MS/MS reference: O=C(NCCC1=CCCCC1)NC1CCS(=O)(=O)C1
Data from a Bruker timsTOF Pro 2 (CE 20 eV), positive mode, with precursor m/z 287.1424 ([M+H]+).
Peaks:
mz,intensity,formula
109.102,12,C8H13+
136.043,46,C4H10NO2S+
138.039,2,
152.108,100,C9H14NO+
191.049,8,C6H11N2O3S+
287.143,50,C13H23N2O3S+
